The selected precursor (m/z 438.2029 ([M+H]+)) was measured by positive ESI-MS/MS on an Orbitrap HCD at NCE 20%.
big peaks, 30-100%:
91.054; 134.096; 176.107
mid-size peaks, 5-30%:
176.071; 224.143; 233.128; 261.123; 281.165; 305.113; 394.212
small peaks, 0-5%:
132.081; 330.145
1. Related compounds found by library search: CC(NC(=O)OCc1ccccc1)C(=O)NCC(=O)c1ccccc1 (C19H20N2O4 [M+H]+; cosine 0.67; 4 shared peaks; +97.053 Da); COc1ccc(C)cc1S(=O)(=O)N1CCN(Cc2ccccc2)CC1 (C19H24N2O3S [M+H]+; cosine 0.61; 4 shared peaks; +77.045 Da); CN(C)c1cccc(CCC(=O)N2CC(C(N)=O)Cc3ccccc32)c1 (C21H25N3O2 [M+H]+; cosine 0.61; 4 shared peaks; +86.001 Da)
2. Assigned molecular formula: C24H27N3O5
3. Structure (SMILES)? O=C(NCC(=O)N1CCc2ccccc2C1)C1CC(O)CN1C(=O)OCc1ccccc1
